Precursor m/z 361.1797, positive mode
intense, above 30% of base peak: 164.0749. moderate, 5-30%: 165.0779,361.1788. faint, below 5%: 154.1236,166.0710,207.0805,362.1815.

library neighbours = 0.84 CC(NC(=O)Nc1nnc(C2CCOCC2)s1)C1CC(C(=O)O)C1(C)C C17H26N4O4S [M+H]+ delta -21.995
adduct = [M+H]+
neutral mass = 360.1719
formula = C16H28N2O5S
smiles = CC(NC(=O)NCC1CCCCS1(=O)=O)C1CC(C(=O)O)C1(C)C
instrument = Bruker timsTOF Pro 2
collision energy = 20 eV
ccs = 182.3
